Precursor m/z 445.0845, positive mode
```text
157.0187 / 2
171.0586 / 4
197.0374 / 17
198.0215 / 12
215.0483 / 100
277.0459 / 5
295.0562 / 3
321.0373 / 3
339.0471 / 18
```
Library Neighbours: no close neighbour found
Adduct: [M+NH4]+
Candidate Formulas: C16H17N3O7S2 (-0.3 ppm), C13H21ClF3NO5S2 (+1.2 ppm), C12H20ClF2NO9S (-2.0 ppm), C17H13N7O3S2 (-3.4 ppm), C17H19ClN3O4PS (-3.7 ppm); 139 CHNOPSFCl formulas within 5 ppm
Formula: C16H17N3O7S2
Smiles: COC1(NC(=O)Cc2cccs2)C(=O)N2C(C(=O)O)=C(COC(N)=O)CSC21
Name: cefoxitin
Instrument: Orbitrap ID-X
Collision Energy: NCE 20
